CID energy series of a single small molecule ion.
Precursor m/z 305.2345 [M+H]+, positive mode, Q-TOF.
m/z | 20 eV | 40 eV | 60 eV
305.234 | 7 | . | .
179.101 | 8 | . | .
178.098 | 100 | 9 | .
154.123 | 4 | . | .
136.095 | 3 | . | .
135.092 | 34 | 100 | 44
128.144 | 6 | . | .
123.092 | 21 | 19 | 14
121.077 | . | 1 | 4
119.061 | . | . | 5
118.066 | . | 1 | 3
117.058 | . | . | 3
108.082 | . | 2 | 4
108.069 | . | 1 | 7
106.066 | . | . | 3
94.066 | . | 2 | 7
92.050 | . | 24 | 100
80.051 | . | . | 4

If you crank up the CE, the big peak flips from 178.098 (C9H12N3O+) to 92.050 (C6H6N+).
Which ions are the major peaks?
178.098 C9H12N3O+; 135.092 C8H11N2+; 123.092 C7H11N2+; 92.050 C6H6N+
What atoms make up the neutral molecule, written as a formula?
C17H28N4O
What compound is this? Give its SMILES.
c1ccc(CNC(=O)N(CC2CCC2)C(C)C)c(N(C)C)n1
